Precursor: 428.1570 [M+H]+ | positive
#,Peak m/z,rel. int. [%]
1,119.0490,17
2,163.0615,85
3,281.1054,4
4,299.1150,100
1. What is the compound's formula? C20H21N5O6
2. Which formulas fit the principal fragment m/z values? 163.0615 C7H7N4O+, 119.0490 C8H7O+
3. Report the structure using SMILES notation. c1[nH]c2[nH]c(N)nc(=O)c2c1CCc1ccc(C(=O)NC(CCC(=O)O)C(=O)O)cc1
4. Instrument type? Orbitrap ID-X
5. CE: NCE 30
